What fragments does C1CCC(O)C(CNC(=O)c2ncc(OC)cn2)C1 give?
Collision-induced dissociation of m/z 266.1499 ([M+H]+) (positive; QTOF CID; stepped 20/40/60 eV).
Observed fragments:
82.0290(14%) C4H4NO+|95.0862(20%) C7H11+|109.0404(100%) C5H5N2O+|137.0353(57%) C6H5N2O2+|154.0618(74%) C6H8N3O2+|166.0620(17%) C7H8N3O2+|248.1399(50%) C13H18N3O2+|266.1501(17%) C13H20N3O3+
Collision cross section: 159.2
